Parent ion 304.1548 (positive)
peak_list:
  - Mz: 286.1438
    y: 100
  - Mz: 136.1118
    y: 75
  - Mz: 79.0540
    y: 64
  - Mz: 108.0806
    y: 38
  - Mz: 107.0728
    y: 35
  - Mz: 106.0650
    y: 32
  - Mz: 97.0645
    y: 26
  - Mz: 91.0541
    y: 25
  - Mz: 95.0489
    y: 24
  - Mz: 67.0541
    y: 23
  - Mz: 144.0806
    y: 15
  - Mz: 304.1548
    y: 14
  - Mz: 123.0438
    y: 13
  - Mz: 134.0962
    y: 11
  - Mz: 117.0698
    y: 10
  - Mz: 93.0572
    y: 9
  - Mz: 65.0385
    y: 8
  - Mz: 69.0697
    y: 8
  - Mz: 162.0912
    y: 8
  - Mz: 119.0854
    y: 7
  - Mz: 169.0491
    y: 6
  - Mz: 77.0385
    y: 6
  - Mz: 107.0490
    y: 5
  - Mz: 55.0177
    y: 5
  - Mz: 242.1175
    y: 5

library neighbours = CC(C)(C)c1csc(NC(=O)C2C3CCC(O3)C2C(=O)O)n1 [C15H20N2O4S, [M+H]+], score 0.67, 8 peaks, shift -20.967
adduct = [M+H]+
formula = C17H21NO4
fragments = 286.1438 C17H20NO3+; 136.1118 C9H14N+; 108.0806 C7H10N+; 107.0728 C7H9N+; 79.0540 C6H7+
diagnostic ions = 91.0541 = benzyl/tropylium
smiles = CCc1cccc(C)c1NC(=O)C1C2CCC(O2)C1C(=O)O
instrument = Orbitrap ID-X, MSn scans merged into one pseudo-MS2
collision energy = merged NCE 15/20/40/60
